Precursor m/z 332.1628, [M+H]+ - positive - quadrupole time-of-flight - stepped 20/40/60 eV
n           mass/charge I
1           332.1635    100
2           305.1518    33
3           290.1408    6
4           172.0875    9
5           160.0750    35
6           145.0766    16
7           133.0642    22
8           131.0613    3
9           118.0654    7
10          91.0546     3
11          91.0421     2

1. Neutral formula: C18H17N7
2. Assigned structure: Cc1cc(CNc2cccc(-n3cnnc3)c2)ccc1-n1cncn1
